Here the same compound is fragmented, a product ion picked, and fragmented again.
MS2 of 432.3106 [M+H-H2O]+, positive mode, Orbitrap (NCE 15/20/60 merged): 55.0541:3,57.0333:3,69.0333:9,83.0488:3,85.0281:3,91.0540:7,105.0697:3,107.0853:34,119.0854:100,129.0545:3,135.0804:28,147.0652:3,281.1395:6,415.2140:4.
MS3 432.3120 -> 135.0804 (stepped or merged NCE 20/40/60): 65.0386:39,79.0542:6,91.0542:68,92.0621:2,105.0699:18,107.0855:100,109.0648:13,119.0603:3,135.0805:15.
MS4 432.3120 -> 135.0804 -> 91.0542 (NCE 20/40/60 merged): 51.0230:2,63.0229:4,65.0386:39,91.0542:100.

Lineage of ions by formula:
C26H42NO4+ -(C17H31NO3)-> C9H11O+ -(C2H4O)-> C7H7+
formula: C26H43NO5
class: Steroids and steroid derivatives / Bile acids, alcohols and derivatives
name: Glycodeoxycholic acid
smiles: CC(CCC(=O)NCC(=O)O)C1CCC2C3CCC4CC(O)CCC4(C)C3CC(O)C12C
